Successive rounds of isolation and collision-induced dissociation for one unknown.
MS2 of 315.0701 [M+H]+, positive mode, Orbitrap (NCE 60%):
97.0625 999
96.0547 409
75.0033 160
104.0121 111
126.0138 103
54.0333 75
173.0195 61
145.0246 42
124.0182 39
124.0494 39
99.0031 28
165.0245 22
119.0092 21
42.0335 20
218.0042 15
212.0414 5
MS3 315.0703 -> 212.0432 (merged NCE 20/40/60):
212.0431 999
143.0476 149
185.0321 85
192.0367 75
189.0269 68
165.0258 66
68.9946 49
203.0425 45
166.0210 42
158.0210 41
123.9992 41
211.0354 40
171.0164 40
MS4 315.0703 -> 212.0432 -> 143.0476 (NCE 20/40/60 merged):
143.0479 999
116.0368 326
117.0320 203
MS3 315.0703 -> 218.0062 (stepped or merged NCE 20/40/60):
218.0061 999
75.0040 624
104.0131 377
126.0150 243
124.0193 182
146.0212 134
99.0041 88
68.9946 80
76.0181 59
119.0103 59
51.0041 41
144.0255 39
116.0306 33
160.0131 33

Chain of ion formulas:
C12H10F3N4O3+ -(C4H7N3)-> C8H3F3NO3+
{"formula": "C12H9F3N4O3", "smiles": "c1c(C(F)(F)F)ccc(C(=O)Nc2ccn(C)n2)c1[N+](=O)[O-]"}
